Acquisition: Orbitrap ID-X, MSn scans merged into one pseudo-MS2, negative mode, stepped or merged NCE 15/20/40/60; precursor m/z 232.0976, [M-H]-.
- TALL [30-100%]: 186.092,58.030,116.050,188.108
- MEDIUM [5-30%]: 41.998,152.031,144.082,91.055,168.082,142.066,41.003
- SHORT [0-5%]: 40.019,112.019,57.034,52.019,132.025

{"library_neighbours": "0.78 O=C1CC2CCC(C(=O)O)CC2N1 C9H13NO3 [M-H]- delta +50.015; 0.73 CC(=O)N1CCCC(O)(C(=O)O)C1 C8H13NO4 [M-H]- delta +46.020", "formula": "C13H15NO3", "fragments": "188.108 C12H14NO-; 186.092 C12H12NO-; 168.082 C12H10N-; 144.082 C10H10N-; 116.050 C8H6N-; 91.055 C7H7-; 58.030 C2H4NO-; 41.998 CNO-", "name": "1-acetamido-1,2,3,4-tetrahydronaphthalene-1-carboxylic acid", "smiles": "CC(=O)NC1(C(=O)O)CCCc2ccccc21"}
